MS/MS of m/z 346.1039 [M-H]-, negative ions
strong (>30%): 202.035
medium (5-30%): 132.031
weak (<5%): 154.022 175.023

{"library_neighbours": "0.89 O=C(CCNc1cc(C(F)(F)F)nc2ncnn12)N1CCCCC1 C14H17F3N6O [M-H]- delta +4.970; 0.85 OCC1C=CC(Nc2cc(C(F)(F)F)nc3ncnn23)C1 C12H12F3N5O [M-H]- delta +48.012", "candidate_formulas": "C15H12F3N7 (+1.6 ppm), C12H13F4N7O (-1.7 ppm), C13H24ClF2NO3S (-6.3 ppm); 78 CHNOPSFCl formulas within 10 ppm", "formula": "C15H12F3N7", "fragments": "202.035 C6H3F3N5-, 132.031 C5H2N5-", "groups": "benzene ring; imidazole; pyrimidine; trifluoromethyl", "smiles": "CC(Nc1cc(C(F)(F)F)nc2ncnn12)c1nc2ccccc2[nH]1", "instrument": "Bruker timsTOF Pro 2", "collision_energy": "40 eV", "ccs": "178.1"}
